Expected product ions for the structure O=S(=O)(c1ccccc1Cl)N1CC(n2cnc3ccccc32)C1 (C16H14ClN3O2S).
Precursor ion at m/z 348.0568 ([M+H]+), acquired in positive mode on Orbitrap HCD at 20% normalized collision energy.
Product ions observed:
strong (>30%): 348.0561
medium (5-30%): 174.9613 230.0034
